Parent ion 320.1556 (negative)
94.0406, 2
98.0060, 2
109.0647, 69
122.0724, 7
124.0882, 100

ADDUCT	[M-H]-
FORMULA	C15H23N5OS
FRAGMENTS	124.0882 C6H10N3-; 122.0724 C6H8N3-
SMILES	CCc1cc(NC(=O)NC(C)(CC)c2nc(C)cs2)n(C)n1
INSTRUMENT	Bruker timsTOF Pro 2
COLLISION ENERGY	40 eV
CCS	186.8
